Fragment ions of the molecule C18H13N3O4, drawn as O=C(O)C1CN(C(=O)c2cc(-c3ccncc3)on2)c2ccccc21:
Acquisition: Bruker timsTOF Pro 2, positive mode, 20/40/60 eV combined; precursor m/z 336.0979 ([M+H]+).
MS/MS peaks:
mz	Height	label
79.043	9.9	C5H5N+
80.050	3.7	C5H6N+
91.054	9.6	C7H7+
116.050	13.6	C8H6N+
118.066	32.2	C8H8N+
119.061	11.3	C7H7N2+
124.040	4.9
134.060	9.6	C8H8NO+
147.056	100.0	C8H7N2O+
162.056	10.0	C9H8NO2+
173.035	5.4	C9H5N2O2+
336.098	40.0	C18H14N3O4+
Collision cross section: 189.9
